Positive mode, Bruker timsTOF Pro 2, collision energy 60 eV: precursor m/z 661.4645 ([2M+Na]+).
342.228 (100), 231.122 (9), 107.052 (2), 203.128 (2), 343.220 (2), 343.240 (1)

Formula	C17H29N5O
Smiles	CCN1CCCCC1C(=O)NCCc1nnc2n1CCCCC2
Name	1-ethyl-N-(2-{5H,6H,7H,8H,9H-[1,2,4]triazolo[4,3-a]azepin-3-yl}ethyl)piperidine-2-carboxamide
